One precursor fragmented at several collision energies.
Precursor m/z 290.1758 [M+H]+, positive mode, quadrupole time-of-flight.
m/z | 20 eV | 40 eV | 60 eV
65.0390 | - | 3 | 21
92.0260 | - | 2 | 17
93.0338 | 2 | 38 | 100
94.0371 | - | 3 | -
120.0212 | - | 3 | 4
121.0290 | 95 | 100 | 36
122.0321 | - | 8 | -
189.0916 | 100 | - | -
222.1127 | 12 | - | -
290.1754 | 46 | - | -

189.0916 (C12H13O2+) rules the low-energy spectrum, and 93.0338 (C6H5O+) rules the high-energy one.
1. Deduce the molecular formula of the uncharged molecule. C17H23NO3
2. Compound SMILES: CC(C)=CCOc1cccc(C(=O)NCC2CCOC2)c1
